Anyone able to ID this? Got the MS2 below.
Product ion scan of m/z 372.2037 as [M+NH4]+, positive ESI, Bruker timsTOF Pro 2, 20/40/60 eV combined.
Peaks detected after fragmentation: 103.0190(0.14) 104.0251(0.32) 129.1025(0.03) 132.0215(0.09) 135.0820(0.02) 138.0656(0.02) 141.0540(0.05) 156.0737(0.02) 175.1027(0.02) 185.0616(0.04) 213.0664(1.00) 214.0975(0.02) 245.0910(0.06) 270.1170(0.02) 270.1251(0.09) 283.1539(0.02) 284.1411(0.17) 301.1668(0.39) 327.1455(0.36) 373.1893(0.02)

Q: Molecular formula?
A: C19H22N4O3
Q: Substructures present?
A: amide; lactam; benzene ring; pyrazole
Q: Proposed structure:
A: Cc1ccc(-n2[nH]c(C(=O)NC3CCC(=O)NC34CCC4)cc2=O)cc1
